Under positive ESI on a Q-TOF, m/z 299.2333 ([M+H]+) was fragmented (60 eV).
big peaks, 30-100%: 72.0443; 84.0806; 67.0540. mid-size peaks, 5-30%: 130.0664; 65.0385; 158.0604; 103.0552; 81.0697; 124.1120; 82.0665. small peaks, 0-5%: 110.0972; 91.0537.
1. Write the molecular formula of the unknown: C16H30N2O3
2. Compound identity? N-ethyl-4-(oxan-4-yloxy)-N-(propan-2-yl)piperidine-1-carboxamide
3. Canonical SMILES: CCN(C(=O)N1CCC(OC2CCOCC2)CC1)C(C)C
